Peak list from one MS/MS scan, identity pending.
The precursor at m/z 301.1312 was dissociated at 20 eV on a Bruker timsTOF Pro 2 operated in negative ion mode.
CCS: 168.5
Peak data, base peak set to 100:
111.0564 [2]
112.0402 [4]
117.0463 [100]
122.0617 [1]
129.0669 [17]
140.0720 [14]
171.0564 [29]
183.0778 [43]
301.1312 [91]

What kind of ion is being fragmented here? [M-H]-. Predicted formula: C15H18N4O3. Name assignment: (2S,4R)-1-{2-[(2-cyanophenyl)carbamoyl]ethyl}-4-hydroxypyrrolidine-2-carboxamide. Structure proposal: N#Cc1ccccc1NC(=O)CCN1CC(O)CC1C(N)=O.
